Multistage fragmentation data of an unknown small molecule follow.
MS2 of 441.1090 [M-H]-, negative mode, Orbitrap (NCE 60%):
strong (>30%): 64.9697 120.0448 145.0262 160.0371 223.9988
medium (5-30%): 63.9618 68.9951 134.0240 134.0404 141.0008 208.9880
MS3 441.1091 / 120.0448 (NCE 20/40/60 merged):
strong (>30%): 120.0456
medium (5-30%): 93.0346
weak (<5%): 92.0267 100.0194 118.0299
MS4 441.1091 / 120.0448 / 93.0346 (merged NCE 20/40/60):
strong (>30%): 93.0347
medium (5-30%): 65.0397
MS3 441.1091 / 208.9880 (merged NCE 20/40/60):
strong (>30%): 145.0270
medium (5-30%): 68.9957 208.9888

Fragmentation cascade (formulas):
C20H20F3N2O4S-, minus C13H14F3NO3S gives C7H6NO-, minus CHN gives C6H5O-
What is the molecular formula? C20H21F3N2O4S
Tentative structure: C1(=O)CC(CNS(=O)(=O)c2ccccc2C(F)(F)F)CN1c1ccc(OCC)cc1
